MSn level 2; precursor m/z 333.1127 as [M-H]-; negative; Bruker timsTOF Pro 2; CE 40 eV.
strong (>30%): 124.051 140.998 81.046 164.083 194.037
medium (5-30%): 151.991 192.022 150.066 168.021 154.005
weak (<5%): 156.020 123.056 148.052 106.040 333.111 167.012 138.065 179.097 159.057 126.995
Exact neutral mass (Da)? 334.1197
Molecular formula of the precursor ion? C16H18ClN4O2-
Key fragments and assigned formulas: 164.083 C8H10N3O-, 124.051 C5H6N3O-, 81.046 C4H5N2-
The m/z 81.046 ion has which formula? C4H5N2-
Candidate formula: C16H19ClN4O2
Calculate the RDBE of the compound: 9
Translate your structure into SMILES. COc1ccc(Cl)cc1N1CCC(NC(=O)c2cc(C)n[nH]2)C1
